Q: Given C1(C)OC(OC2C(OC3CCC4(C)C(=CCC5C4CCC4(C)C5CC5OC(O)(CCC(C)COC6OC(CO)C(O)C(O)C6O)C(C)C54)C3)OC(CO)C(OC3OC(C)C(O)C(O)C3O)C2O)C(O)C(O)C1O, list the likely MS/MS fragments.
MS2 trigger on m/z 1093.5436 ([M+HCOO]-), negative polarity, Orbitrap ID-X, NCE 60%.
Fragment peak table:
m/z	height %	Annotation
59.0134	34	C2H3O2-
71.0134	100	C3H3O2-
73.0291	42	C3H5O2-
85.0291	64	C4H5O2-
87.0083	23	C3H3O3-
89.0240	33	C3H5O3-
101.0240	72	C4H5O3-
113.0241	43	C5H5O3-
